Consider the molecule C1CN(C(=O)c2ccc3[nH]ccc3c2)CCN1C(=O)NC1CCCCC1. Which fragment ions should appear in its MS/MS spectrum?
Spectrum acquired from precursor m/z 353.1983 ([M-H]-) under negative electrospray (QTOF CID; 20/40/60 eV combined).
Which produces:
strong (>30%): 228.114 353.199
medium (5-30%): 115.043 185.073
weak (<5%): 116.050 173.073
